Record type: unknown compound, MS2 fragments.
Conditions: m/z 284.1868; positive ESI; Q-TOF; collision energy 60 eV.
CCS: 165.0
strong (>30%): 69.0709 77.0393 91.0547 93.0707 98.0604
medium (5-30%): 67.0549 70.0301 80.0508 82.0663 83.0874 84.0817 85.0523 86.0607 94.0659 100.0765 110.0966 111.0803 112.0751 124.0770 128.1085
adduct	[M+H]+
formula	C15H25NO4
smiles	CC(C)CC(CC(=O)O)C(=O)N1CCOCC2(CC2)C1
